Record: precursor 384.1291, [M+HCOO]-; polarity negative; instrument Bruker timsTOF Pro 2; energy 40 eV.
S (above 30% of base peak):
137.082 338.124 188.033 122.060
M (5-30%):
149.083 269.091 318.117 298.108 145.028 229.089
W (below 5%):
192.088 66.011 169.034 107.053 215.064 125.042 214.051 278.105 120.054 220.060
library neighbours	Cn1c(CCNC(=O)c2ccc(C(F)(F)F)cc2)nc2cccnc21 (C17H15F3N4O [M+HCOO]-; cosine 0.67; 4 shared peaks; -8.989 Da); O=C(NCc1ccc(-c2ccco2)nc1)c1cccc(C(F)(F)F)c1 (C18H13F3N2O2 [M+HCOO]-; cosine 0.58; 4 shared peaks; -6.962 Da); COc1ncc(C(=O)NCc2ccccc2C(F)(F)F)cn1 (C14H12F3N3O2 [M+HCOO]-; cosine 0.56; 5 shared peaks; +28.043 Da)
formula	C15H16F3N5O
precursor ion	C16H17F3N5O3-
smiles	Cn1nc(C2CCCN2C(=O)c2ccc(F)c(C(F)F)c2)nc1N
